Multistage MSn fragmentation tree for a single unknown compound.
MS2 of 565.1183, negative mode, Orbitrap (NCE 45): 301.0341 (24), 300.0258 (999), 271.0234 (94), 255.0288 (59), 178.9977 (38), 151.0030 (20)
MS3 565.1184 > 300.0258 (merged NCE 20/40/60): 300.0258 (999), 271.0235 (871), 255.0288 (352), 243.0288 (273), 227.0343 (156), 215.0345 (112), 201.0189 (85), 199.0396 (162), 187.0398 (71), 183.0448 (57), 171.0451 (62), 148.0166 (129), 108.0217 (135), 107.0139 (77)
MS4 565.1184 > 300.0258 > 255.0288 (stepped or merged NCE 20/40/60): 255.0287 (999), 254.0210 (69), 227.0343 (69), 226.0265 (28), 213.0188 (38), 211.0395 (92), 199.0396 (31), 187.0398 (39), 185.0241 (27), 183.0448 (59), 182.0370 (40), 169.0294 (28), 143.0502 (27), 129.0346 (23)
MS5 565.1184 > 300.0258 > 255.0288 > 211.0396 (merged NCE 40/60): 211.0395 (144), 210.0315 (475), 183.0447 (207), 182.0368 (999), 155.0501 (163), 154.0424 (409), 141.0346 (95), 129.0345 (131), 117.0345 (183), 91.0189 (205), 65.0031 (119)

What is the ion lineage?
C25H25O15- -(C10H17O8)-> C15H8O7- -(CHO2)-> C14H7O5- -(CO2)-> C13H7O3-
{"adduct": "[M-H]-", "formula": "C25H26O15", "class": "Phenylpropanoids and polyketides > Flavonoids > Flavonoid glycosides", "smiles": "O=c1c(OC2OC(CO)C(O)C2OC2OCC(O)C(O)C2O)c(-c2ccc(O)c(O)c2)oc2cc(O)cc(O)c12", "name": "Quercetin 3-xylosyl-(1->2)-alpha-L-arabinofuranoside", "reported_from": "Persoonia gunnii, Cenarrhenes nitida, Bellendena montana and others"}
